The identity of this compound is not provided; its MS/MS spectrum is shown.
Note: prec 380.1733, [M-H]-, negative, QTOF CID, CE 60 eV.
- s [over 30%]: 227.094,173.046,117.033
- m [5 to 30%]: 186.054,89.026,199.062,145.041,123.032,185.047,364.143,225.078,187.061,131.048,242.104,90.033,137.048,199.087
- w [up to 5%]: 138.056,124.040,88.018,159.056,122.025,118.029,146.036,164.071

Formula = C20H23N5O3
Name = 1-(1H-1,2,3-benzotriazole-5-carbonyl)-N-(3,5-dimethoxyphenyl)piperidin-4-amine
Smiles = COc1cc(NC2CCN(C(=O)c3ccc4[nH]nnc4c3)CC2)cc(OC)c1
